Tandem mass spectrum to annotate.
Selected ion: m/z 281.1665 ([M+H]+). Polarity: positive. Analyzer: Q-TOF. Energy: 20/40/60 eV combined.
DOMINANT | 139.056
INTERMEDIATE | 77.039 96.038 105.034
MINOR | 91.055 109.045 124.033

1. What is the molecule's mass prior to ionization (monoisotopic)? 280.1587
2. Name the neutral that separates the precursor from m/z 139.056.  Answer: C7H14N2O
3. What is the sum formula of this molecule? C15H21FN2O2
4. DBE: 6
5. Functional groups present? amide; methoxy; secondary amine; benzene ring; aryl fluoride
6. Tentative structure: N(Cc1ccc(OC)c(F)c1)C1(C(N)=O)CCCCC1
